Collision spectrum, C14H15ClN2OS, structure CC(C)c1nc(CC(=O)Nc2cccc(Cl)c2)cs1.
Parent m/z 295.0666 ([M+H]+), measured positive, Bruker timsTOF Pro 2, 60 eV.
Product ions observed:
70.0651 6.1, 70.9951 100.0, 93.0577 4.0, 98.0064 4.0, 126.0373 2.5, 140.0533 24.2.
